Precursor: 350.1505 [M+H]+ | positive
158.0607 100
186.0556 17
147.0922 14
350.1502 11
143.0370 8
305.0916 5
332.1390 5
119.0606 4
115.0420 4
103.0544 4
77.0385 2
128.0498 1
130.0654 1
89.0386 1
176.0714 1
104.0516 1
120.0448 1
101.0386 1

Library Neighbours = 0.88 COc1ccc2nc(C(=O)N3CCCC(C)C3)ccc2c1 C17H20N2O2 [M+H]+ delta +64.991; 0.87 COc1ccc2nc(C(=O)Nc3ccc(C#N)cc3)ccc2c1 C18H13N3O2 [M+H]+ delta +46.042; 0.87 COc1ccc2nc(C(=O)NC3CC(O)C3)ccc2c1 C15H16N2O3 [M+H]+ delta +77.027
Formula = C20H19N3O3
Groups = amide; methoxy; benzene ring; pyridine
Smiles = CCNC(=O)c1cccc(NC(=O)c2ccc3cc(OC)ccc3n2)c1
Instrument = Bruker timsTOF Pro 2
Collision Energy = 20/40/60 eV combined
Ccs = 192.5
